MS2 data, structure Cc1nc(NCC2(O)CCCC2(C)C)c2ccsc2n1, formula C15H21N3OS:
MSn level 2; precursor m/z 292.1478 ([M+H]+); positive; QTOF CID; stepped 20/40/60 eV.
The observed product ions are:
+++ > 30 %: [166.0438 [C7H8N3S+]; 178.0440 [C8H8N3S+]; 274.1378 [C15H20N3S+]; 292.1483 [C15H22N3OS+]]
++ 5–30 %: [110.0062; 137.0172 [C6H5N2S+]; 149.0173 [C7H5N2S+]; 151.0290; 189.0484 [C10H9N2S+]; 190.0451 [C9H8N3S+]; 204.0595 [C10H10N3S+]; 205.0667]
CCS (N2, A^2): 171.3
